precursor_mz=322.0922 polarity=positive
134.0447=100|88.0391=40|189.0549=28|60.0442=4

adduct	[M+H]+
candidate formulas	C11H20ClN5S2 (+0.2 ppm), C15H15NO7 (+0.2 ppm), C15H19Cl2F2N (-4.2 ppm); 33 CHNOPSFCl formulas within 5 ppm
formula	C15H15NO7
class	Coumarins and derivatives / Hydroxycoumarins
smiles	Cc1cc(=O)oc2c(CN(CC(=O)O)CC(=O)O)c(O)ccc12
name	Calcein Blue
instrument	Orbitrap ID-X
collision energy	NCE 20%
